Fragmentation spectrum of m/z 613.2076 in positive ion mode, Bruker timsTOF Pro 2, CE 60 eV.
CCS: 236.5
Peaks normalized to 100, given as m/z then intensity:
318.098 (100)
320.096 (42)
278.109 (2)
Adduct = [2M+Na]+
Formula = C14H18ClN3O2
